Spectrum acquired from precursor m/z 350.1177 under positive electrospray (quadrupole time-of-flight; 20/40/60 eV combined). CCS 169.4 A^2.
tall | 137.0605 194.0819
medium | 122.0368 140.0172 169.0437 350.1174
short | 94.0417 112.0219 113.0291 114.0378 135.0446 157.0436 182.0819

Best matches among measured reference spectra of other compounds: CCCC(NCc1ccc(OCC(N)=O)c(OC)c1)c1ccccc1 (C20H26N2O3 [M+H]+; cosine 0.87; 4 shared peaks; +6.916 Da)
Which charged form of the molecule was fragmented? [M+H]+
exact_mass_neutral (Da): 349.1096
Formulas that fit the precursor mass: C16H19N3O4S (+2.3 ppm), C8H15F4N7O4 (-5.0 ppm), C16H19F4NOS (-5.5 ppm), C15H22F2NO2PS (+7.8 ppm), C19H13F2N5 (-10.0 ppm); 87 CHNOPSFCl formulas within 10 ppm
Determine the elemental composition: C16H19N3O4S
Label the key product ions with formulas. 194.0819 C10H12NO3+, 182.0819 C9H12NO3+, 169.0437 C7H9N2OS+, 157.0436 C6H9N2OS+, 140.0172 C6H6NOS+, 137.0605 C8H9O2+, 135.0446 C8H7O2+, 114.0378 C5H8NS+
Predicted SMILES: COc1cc(CNC(=O)c2sc(C)nc2C)ccc1OCC(N)=O
